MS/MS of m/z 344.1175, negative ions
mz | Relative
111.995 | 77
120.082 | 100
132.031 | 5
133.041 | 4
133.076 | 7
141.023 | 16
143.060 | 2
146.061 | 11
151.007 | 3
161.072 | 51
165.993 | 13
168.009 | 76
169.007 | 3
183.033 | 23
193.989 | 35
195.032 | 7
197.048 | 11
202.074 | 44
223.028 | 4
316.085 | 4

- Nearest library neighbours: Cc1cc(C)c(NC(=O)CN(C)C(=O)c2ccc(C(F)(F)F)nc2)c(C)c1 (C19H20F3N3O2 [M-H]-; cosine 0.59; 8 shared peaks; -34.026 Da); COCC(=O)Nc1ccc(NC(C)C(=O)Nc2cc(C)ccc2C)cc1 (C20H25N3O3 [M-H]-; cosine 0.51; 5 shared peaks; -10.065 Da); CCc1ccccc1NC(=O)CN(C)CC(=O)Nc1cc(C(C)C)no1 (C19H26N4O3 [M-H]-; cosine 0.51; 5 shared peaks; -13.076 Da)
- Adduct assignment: [M-H]-
- Which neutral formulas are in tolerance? C13H17F2N5O4 (-0.2 ppm), C18H20ClN3O2 (+1.1 ppm), C15H24Cl2F3N (+2.9 ppm), C13H21Cl2N7 (+3.6 ppm); 63 CHNOPSFCl formulas within 10 ppm
- Assigned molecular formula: C18H20ClN3O2
- Elucidated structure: CCN(CC(=O)Nc1c(C)cccc1C)C(=O)c1ccc(Cl)cn1
- Library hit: 2-[1-(5-chloropyridin-2-yl)-N-ethylformamido]-N-(2,6-dimethylphenyl)acetamide
- MS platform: Bruker timsTOF Pro 2
- Which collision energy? 40 eV
- CCS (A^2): 181.8
